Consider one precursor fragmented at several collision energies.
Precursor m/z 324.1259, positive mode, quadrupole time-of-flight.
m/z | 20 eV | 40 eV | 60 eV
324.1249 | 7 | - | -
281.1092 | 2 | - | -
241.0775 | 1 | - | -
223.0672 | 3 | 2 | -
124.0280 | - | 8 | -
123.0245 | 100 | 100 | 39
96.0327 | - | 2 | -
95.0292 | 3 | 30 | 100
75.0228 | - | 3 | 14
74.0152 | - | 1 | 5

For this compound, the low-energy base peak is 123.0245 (C7H4FO+) and the high-energy base peak is 95.0292 (C6H4F+).
- Ion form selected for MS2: [M+H]+
- Give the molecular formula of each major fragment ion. 123.0245 C7H4FO+; 95.0292 C6H4F+; 75.0228 C6H3+
- From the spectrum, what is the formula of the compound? C17H14FN5O
- Please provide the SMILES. O=C(Nc1ccccc1-c1nnnn1C1CC1)c1ccc(F)cc1
